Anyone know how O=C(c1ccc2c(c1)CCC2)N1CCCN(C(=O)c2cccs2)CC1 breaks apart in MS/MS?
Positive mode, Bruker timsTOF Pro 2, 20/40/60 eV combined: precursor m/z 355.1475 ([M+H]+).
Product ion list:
TALL, above 30% of base peak: m/z 145.0659 [C10H9O+]
MEDIUM, 5-30%: m/z 91.0547 [C7H7+] 115.0544 [C9H7+] 117.0701 [C9H9+] 355.1481 [C20H23N2O2S+]
